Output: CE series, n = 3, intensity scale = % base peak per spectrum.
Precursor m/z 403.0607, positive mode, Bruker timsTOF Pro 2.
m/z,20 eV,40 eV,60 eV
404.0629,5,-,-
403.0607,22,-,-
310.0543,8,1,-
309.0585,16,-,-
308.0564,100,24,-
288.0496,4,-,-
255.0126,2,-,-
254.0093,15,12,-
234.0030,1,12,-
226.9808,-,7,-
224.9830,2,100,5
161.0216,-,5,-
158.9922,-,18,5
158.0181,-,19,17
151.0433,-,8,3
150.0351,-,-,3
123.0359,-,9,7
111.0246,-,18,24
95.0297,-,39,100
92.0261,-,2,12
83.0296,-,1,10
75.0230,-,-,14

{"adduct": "[M+H]+", "fragments": "308.0564 C12H13F3NO3S+; 254.0093 C8H7F3NO3S+; 234.0030 C8H6F2NO3S+; 224.9830 C7H4F3O3S+; 92.0261 C6H4O+; 75.0230 C6H3+", "formula": "C13H17F3N2O5S2", "smiles": "CS(=O)(=O)NC1CCCN(S(=O)(=O)c2ccccc2OC(F)(F)F)C1"}
